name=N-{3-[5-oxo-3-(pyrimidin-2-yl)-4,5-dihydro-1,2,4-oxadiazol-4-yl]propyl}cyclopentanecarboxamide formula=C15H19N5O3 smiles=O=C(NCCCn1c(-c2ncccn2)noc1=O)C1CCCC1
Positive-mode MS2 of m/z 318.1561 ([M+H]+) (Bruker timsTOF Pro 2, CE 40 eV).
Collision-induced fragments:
{69.071(13) "C5H9+" / 79.030(19) "C4H3N2+" / 97.065(11) "C6H9O+" / 106.040(7) / 121.052(26) "C5H5N4+" / 133.051(15) "C6H5N4+" / 134.071(29) / 154.123(21) "C9H16NO+" / 161.083(11) "C8H9N4+" / 177.042(5) "C7H5N4O2+" / 189.077(2) "C9H9N4O+" / 205.073(100) "C9H9N4O2+" / 205.112(2) / 206.070(2) / 222.099(7) "C9H12N5O2+"}
